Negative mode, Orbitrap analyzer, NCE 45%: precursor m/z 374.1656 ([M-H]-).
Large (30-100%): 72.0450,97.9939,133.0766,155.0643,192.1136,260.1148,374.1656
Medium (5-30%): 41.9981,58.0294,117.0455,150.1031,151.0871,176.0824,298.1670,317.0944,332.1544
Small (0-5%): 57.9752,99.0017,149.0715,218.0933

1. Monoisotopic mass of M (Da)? 375.1729
2. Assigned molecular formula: C18H25N5O2S
3. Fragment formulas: 192.1136 C10H14N3O-; 155.0643 C7H11N2S-; 133.0766 C8H9N2-; 97.9939 C3H2N2S-; 72.0450 C3H6NO-
4. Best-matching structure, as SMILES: CC(=O)NCC1CCn2ncc(C(=O)Nc3ncc(C(C)(C)C)s3)c2C1
